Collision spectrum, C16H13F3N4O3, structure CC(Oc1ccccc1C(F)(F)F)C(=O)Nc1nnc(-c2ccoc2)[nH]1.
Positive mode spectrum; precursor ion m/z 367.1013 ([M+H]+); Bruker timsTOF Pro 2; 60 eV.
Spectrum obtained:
idx, m/z, Relative, Annotation
1, 150.054, 100.0, 
2, 177.078, 54.9, 
3, 94.029, 47.0, 
4, 149.083, 35.6, 
5, 143.031, 28.8, C7H5F2O+
6, 171.056, 24.1, 
7, 187.062, 24.1, 
8, 82.053, 21.1, 
